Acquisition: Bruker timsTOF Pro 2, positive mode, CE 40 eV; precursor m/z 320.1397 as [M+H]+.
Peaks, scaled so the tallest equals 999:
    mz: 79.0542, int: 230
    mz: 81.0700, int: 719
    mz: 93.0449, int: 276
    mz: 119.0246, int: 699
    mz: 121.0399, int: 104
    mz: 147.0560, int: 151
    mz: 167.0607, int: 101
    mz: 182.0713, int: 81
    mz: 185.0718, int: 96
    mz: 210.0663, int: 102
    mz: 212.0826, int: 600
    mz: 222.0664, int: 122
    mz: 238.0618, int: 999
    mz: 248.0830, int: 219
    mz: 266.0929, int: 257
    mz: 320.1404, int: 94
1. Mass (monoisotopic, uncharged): 319.1321
2. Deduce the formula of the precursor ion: C19H18N3O2+
3. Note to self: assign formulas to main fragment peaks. 238.0618 C13H8N3O2+; 212.0826 C12H10N3O+; 119.0246 C6H3N2O+; 93.0449 C5H5N2+; 81.0700 C6H9+
4. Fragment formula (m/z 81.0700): C6H9+
5. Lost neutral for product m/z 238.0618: C6H10
6. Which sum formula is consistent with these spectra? C19H17N3O2
7. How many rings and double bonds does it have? 13
8. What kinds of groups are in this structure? amide, nitrile, benzene ring, pyridine
9. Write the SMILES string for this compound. N#Cc1ccccc1Oc1ccc(NC(=O)C2CC=CCC2)cn1
